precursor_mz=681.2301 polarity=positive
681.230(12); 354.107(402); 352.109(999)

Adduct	[2M+Na]+
Formula	C16H21ClFNO3
Instrument	Bruker timsTOF Pro 2
Collision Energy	20 eV
Ccs	250.3
